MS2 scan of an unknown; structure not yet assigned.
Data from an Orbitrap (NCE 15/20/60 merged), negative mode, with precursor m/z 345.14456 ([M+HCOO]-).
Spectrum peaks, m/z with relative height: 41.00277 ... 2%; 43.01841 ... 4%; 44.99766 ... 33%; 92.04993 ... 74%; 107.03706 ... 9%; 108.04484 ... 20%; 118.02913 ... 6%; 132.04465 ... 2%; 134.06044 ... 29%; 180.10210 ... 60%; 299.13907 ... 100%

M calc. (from [M+HCOO]-): 345.14456 - 44.9982 = 300.1464 Da
The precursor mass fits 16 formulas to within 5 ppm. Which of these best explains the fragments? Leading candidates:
C11H21N6O2P 0.0 ppm, 71%
C12H21ClN6O -0.6 ppm, 71%
C10H17FN8O2 +1.7 ppm, 71%
C15H22F2N2S -2.7 ppm, 71%
C17H20N2O3 -3.4 ppm, 100%
Formula C17H20N2O3 matches the most product ion signal (-3.4 ppm, 9 rings plus double bonds).
Candidate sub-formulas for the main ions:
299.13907 C17H19N2O3-, loss of formic acid from the adduct (CH2O2)
180.10210 C10H14NO2-, loss of C8H7NO3
134.06044 C8H8NO-, loss of C10H13NO4
118.02913 C7H4NO-, loss of C11H17NO4
108.04484 C6H6NO-, loss of C12H15NO4
107.03706 C6H5NO-, loss of C12H16NO4
92.04993 C6H6N-, loss of C12H15NO5
Q: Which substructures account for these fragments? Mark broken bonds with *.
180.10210 *Nc1ccccc1OCCOCC
134.06044 *CCOc1ccccc1N*
118.02913 *C(=O)Nc1ccccc1
108.04484 *Nc1ccccc1O*
Everything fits N-[2-(2-ethoxyethoxy)phenyl]-N'-phenylurea, C17H20N2O3, SMILES CCOCCOc1ccccc1NC(=O)Nc1ccccc1.
